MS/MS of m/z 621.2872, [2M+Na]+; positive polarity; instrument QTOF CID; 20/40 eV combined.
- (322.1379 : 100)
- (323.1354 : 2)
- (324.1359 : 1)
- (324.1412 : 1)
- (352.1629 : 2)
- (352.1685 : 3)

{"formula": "C14H17N7O", "precursor_ion": "C28H34N14NaO2+", "fragments": "322.1379 C14H17N7NaO+"}
